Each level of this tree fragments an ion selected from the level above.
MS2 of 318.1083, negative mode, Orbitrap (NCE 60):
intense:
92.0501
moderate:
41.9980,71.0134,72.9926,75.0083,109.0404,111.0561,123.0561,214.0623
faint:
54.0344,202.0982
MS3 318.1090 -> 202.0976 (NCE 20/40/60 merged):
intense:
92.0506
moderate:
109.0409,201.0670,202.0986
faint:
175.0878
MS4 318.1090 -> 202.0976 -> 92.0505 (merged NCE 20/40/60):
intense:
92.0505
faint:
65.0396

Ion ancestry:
C15H16N3O5- -(C4H4O4)-> C11H12N3O-
{"adduct": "[M-H]-", "formula": "C15H17N3O5", "smiles": "Cc1c(NC(=O)COCC(=O)O)c(=O)n(-c2ccccc2)n1C", "name": "{2-[(1,5-dimethyl-3-oxo-2-phenyl-2,3-dihydro-1H-pyrazol-4-yl)amino]-2-oxoethoxy}acetic acid"}
